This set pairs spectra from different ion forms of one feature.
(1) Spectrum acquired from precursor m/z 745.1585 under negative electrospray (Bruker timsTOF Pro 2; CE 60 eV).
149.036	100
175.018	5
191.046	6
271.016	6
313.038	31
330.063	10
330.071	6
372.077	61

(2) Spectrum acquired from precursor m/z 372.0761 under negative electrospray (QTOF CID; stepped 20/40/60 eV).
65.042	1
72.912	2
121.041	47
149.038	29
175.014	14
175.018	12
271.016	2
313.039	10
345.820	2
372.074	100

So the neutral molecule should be 373.0829 from 745.1585 as [2M-H]-; 373.0834 from 372.0761 as [M-H]-.
{"formula": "C18H16ClN3O4", "fragments": "from the [2M-H]- precursor, 313.038 C16H10ClN2O3-; 191.046 C9H7N2O3-; 149.036 C7H5N2O2-", "smiles": "CC(=O)NC(CC(=O)Nc1ccc2oc(=O)[nH]c2c1)c1ccc(Cl)cc1"}
